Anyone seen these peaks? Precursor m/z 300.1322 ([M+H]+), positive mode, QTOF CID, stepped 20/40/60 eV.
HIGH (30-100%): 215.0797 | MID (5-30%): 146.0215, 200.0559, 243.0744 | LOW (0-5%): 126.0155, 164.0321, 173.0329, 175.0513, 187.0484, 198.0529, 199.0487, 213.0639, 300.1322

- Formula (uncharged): C14H16F3N3O
- Which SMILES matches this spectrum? O=C(NC1CC1)C1CCCN1c1ccc(C(F)(F)F)cn1
